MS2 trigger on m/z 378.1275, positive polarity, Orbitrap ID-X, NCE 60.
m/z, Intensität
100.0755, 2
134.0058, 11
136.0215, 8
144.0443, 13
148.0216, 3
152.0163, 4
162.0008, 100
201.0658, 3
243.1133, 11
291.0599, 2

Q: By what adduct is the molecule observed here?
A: [M+H]+
Q: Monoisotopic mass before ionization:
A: 377.1198
Q: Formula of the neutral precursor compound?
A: C21H19N3O2S
Q: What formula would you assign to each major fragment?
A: 162.0008 C8H4NOS+, 144.0443 C9H6NO+, 134.0058 C7H4NS+
Q: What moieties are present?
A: amide; ketone; benzene ring; pyridine; indole; thiophene
Q: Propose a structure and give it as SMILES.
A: CC(C)NC(=O)Cn1cc(C(=O)c2cc3cccnc3s2)c2ccccc21
